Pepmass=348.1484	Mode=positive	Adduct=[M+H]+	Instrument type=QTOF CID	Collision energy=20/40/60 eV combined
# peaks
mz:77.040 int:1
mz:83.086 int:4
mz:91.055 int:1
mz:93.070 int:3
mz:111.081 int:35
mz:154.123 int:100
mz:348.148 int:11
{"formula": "C18H22ClN3O2", "rdbe": "9", "smiles": "c1(-c2ccc(Cl)cc2)noc(CCN2CCC3(CCCOC3)C2)n1", "name": "2-{2-[3-(4-chlorophenyl)-1,2,4-oxadiazol-5-yl]ethyl}-7-oxa-2-azaspiro[4.5]decane"}
